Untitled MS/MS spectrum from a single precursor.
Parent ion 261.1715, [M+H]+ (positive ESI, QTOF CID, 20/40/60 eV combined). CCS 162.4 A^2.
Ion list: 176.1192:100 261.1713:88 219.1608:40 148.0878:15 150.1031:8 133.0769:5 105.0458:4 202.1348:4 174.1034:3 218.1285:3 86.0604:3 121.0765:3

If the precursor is [M+H]+, then M = 261.1715 - 1.0073 = 260.1642 Da.
formula_candidates=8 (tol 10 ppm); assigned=C14H20N4O; error=+2.0 ppm; rdbe=7
Fragment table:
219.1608 C12H19N4+, loss of ketene (C2H2O)
176.1192 C10H14N3+, loss of C4H7NO
150.1031 C8H12N3+, loss of C6H9NO
148.0878 C8H10N3+, loss of C6H11NO
133.0769 C8H9N2+, loss of C6H12N2O
Product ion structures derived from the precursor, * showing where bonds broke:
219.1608 *N1CCN(c2ncc3c(n2)CCCC3)CC1
150.1031 *N(*)c1ncc2c(n1)CCCC2
148.0878 *N(*)c1ncc2c(n1)CCCC2
133.0769 *c1ncc2c(n1)CCCC2
Solution: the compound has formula C14H20N4O and SMILES CC(=O)N1CCN(c2ncc3c(n2)CCCC3)CC1.
